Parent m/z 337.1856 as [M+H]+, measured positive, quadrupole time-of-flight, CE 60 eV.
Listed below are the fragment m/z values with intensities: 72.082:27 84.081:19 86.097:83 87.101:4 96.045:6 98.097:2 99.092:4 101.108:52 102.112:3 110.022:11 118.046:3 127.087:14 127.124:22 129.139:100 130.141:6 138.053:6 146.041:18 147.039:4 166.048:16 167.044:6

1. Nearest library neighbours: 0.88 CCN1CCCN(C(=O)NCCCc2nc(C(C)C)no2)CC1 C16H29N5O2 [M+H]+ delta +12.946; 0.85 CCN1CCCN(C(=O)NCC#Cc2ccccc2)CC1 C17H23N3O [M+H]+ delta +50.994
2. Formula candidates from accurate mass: C14H23F3N4O2 (+3.0 ppm), C19H23F3N2 (-9.0 ppm), C14H29N2O5P (-9.2 ppm); 30 CHNOPSFCl formulas within 10 ppm
3. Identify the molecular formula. C14H23F3N4O2
4. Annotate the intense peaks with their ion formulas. 129.139 C7H17N2+, 127.124 C7H15N2+, 101.108 C5H13N2+, 86.097 C5H12N+, 72.082 C4H10N+
5. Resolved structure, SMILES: CCN1CCCN(C(=O)NC2CC(=O)N(CC(F)(F)F)C2)CC1
